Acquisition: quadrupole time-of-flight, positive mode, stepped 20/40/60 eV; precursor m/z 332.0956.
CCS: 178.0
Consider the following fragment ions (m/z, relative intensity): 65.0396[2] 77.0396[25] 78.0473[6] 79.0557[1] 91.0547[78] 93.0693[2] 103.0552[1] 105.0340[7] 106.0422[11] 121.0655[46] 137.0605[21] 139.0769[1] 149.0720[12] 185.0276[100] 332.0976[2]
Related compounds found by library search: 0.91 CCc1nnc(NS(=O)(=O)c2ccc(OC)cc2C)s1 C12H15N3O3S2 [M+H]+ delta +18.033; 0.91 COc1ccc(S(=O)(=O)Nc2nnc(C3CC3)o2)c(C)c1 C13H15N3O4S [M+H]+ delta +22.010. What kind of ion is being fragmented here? [M+H-H2O]+. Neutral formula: C17H19NO5S. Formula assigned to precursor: C17H18NO4S+. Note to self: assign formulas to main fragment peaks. 185.0276 C8H9O3S+, 121.0655 C8H9O+, 91.0547 C7H7+. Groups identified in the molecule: carboxylic acid; methoxy; sulfonamide; benzene ring. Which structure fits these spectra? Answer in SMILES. COc1ccc(S(=O)(=O)NCCc2ccccc2C(=O)O)cc1C.
